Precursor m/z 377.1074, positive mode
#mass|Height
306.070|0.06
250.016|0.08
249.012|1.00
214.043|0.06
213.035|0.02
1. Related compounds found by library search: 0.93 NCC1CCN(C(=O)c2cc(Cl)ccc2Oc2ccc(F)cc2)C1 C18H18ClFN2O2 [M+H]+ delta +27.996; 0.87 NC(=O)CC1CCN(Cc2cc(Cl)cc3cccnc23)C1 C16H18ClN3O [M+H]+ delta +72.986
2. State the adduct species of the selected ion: [M+H]+
3. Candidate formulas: C14H15F3N4O5 (+1.8 ppm), C19H18ClFN2O3 (+3.0 ppm), C15H19F6O2P (-6.8 ppm), C20H13FN4O3 (+7.9 ppm); 144 CHNOPSFCl formulas within 10 ppm
4. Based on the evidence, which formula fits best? C19H18ClFN2O3
5. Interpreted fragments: 306.070 C16H14ClFNO2+; 249.012 C13H7ClFO2+
6. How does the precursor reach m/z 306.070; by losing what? C3H5NO
7. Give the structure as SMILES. c1(Cl)ccc(Oc2ccc(F)cc2)c(C(=O)N2CCCNC(=O)C2C)c1
8. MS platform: Bruker timsTOF Pro 2
9. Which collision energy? 40 eV
10. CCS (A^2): 187.1
